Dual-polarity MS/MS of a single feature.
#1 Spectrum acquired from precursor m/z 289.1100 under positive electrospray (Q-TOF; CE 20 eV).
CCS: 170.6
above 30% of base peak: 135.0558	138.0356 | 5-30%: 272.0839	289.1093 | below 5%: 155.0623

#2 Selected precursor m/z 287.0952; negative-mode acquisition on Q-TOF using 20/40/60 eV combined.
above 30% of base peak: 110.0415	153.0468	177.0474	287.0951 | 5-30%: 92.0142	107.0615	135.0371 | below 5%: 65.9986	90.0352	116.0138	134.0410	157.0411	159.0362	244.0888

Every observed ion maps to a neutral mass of 288.1027 from 289.1100 as [M+H]+; 288.1025 from 287.0952 as [M-H]-.
{"formula": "C14H13FN4O2", "fragments": "from the [M+H]+ precursor, 272.0839 C14H11FN3O2+; 138.0356 C7H5FNO+; 135.0558 C7H7N2O+", "smiles": "NC(=O)c1ccc(NC(=O)c2cc(C3CC3)[nH]n2)cc1F"}
